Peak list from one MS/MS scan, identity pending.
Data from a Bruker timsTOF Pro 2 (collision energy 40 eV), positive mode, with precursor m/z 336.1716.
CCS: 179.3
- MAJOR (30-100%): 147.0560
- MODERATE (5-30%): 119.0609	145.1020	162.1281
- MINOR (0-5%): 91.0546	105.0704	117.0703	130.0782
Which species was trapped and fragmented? [M+H]+. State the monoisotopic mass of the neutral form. 335.1634. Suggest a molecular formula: C20H21N3O2. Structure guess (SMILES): CCC1Cc2ccccc2CN1C(=O)Cn1c(=O)[nH]c2ccccc21.
